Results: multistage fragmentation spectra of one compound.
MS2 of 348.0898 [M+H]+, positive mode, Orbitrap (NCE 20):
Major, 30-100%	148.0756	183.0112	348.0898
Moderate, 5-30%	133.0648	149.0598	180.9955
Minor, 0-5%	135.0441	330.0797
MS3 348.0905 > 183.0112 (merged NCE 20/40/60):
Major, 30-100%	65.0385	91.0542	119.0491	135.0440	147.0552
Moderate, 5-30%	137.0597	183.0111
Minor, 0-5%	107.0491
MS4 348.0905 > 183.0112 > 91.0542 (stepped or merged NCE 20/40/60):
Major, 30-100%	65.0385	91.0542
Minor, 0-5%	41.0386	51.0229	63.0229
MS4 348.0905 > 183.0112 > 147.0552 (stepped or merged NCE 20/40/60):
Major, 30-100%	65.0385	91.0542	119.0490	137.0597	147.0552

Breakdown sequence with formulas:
C17H18NO5S+ -(C9H11NO2)-> C8H7O3S+ -(CO3S)-> C7H7+
Formula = C17H17NO5S
Smiles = O=C(O)c1cccc(CCNS(=O)(=O)c2ccc3c(c2)CCO3)c1
